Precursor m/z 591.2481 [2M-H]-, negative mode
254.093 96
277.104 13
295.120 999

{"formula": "C16H16N4O2", "rdbe": "11", "smiles": "N#CCC1(O)CCN(C(=O)c2c[nH]nc2-c2ccccc2)C1", "name": "2-[3-hydroxy-1-(3-phenyl-1H-pyrazole-4-carbonyl)pyrrolidin-3-yl]acetonitrile", "instrument": "Bruker timsTOF Pro 2", "collision_energy": "40 eV", "ccs": "239.4"}
